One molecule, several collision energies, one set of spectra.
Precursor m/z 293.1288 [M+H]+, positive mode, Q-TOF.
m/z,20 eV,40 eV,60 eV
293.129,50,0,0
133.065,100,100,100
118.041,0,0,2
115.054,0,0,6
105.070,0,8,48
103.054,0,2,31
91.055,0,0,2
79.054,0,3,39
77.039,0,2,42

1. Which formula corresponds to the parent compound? C18H16N2O2
2. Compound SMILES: O=c1[nH]c(CCc2ccc3c(c2)CCO3)nc2ccccc12
